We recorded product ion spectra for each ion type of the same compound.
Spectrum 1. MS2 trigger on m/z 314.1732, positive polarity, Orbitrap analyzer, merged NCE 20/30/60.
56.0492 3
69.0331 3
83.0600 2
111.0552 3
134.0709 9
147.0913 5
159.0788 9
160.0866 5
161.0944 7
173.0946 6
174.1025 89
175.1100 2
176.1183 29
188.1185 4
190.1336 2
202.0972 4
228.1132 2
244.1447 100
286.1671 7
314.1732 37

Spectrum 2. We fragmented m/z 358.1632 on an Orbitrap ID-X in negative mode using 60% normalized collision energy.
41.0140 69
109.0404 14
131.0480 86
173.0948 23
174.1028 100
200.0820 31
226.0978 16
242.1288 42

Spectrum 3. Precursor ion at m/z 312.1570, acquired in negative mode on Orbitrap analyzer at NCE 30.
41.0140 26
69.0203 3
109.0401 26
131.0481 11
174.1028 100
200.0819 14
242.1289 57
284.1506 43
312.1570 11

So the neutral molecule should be 313.1659 from 314.1732 as [M+H]+, 313.1650 from 358.1632 as [M+HCOO]-, 313.1643 from 312.1570 as [M-H]-.
Formula	C15H19N7O
Fragments	from the [M+HCOO]- precursor, 242.1288 C14H16N3O-, 226.0978 C13H12N3O-, 200.0820 C11H10N3O-
Smiles	c1(C(C)C)nc2ccc(NC(=O)CCCn3cnnn3)cc2[nH]1
